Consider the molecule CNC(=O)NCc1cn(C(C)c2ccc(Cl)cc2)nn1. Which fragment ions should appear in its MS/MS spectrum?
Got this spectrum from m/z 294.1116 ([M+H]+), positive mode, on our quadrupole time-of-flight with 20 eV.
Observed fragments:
82.041 5
99.067 100
103.055 3
139.031 61
156.088 6
192.058 5
237.091 8
